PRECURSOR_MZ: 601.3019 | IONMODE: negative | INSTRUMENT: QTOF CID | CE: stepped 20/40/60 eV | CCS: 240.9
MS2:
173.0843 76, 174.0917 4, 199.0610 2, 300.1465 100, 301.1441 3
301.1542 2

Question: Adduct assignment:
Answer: [2M-H]-
Question: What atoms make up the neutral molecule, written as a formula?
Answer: C15H19N5O2
Question: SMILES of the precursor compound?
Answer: O=C(NCc1nc(-c2ccccc2)n[nH]1)NCC1CCCO1
